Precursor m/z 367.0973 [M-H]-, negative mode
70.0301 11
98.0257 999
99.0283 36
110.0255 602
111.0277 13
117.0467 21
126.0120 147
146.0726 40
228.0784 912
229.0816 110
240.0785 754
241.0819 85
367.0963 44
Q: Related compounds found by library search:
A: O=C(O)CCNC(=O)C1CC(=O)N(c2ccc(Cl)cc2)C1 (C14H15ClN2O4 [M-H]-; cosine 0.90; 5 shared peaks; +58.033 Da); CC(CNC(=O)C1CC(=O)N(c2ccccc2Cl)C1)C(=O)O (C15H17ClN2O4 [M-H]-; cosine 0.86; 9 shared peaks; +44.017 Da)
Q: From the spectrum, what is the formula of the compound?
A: C19H17ClN4O2
Q: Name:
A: N-[(1H-1,3-benzodiazol-2-yl)methyl]-1-(4-chlorophenyl)-5-oxopyrrolidine-3-carboxamide
Q: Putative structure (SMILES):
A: O=C(NCc1nc2ccccc2[nH]1)C1CC(=O)N(c2ccc(Cl)cc2)C1
Q: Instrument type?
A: Bruker timsTOF Pro 2
Q: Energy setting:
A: 20/40/60 eV combined
Q: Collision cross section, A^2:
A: 194.9
